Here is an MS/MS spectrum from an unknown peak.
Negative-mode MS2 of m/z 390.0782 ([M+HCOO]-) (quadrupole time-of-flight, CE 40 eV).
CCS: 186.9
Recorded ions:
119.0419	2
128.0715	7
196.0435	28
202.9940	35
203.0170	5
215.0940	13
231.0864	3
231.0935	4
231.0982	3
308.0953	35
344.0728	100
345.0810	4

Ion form [M+HCOO]-; neutral M computed as 390.0782 - 44.9982 = 345.0800.
10 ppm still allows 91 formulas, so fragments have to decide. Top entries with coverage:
C14H20NO5PS 0.0 ppm, 100%
C15H20ClNO4S -0.5 ppm, 100%
C11H10F3N7O3 +0.8 ppm, 100%
C8H11F4N7O4 -2.5 ppm, 100%
Equally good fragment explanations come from C15H20ClNO4S and C11H10F3N7O3. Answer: C15H20ClNO4S, with -0.5 ppm error and RDBE 6.
Can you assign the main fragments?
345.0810 C15H20ClNO4S-, loss of CHO2
344.0728 C15H19ClNO4S-, loss of formic acid from the adduct (CH2O2)
308.0953 C15H18NO4S-, loss of CH3ClO2
202.9940 C8H8ClO2S-, loss of C8H13NO4
196.0435 C9H10NO2S-, loss of C7H11ClO4
128.0715 C6H10NO2-, loss of C10H11ClO4S
Structural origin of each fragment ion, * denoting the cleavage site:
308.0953 *c1cc(CNC(=O)C2CCCCO2)cc(S(=O)(=O)CC)c1
202.9940 *c1cc(Cl)cc(S(=O)(=O)CC)c1
196.0435 *NCc1cc(*)cc(S(=O)(=O)CC)c1
128.0715 *NC(=O)C1CCCCO1
Compound: CCS(=O)(=O)c1cc(Cl)cc(CNC(=O)C2CCCCO2)c1; Formula: C15H20ClNO4S
